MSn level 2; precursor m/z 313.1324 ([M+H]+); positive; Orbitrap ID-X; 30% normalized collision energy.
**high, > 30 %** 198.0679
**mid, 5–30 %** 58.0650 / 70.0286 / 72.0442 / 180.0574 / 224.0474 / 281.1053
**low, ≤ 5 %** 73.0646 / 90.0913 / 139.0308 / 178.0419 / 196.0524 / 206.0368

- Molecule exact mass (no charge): 312.1241
- Parent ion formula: C15H22ClN2O3+
- Determine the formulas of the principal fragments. 281.1053 C14H18ClN2O2+, 224.0474 C11H11ClNO2+, 198.0679 C10H13ClNO+, 180.0574 C10H11ClN+, 73.0646 C4H9O+, 72.0442 C3H6NO+, 70.0286 C3H4NO+, 58.0650 C3H8N+
- Ion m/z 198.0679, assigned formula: C10H13ClNO+
- Which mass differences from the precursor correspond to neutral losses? CH4O (methanol) to 281.1053
- What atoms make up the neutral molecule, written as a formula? C15H21ClN2O3
- What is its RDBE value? 6
- Detected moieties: methoxy, urea, benzene ring, morpholine, aryl chloride
- Annotated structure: C1COC(c2ccc(Cl)cc2)CN1C(=O)NC(C)COC
